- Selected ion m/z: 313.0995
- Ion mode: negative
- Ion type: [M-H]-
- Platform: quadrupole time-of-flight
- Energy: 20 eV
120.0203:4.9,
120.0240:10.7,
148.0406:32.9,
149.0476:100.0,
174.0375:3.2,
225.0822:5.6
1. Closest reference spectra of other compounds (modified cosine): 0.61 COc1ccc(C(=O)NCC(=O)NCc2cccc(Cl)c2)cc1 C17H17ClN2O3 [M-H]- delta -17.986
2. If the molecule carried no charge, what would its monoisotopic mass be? 314.1067
3. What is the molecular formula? C17H15FN2O3
4. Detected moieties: amide, alcohol, nitrile, benzene ring, aryl fluoride
5. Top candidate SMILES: N#Cc1cc(F)ccc1COc1ccc(C(=O)NCCO)cc1
